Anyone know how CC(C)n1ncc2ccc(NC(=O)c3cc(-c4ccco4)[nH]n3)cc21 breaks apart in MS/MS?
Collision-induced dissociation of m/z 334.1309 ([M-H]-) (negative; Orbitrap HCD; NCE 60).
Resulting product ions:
peak	MZ	rel_int	Ion
1	92.0137	100
2	65.0140	25	C3HN2-
3	64.0187	20
4	133.0402	17	C7H5N2O-
5	50.0031	12	C3N-
6	41.9981	12	CNO-
7	44.9977	11
8	105.0454	8	C6H5N2-
